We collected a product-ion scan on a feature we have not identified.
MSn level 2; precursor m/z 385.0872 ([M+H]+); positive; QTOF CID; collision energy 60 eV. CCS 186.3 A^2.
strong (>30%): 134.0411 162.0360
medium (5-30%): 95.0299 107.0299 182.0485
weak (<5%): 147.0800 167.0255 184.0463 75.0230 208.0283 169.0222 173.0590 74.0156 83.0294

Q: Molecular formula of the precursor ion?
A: C19H15ClFN4O2+
Q: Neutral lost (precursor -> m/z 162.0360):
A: C10H10ClN3O
Q: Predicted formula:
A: C19H14ClFN4O2
Q: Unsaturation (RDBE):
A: 14
Q: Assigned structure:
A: Cc1onc(-c2ccc(F)cc2)c1C(=O)Nc1nc2cc(Cl)ccc2n1C
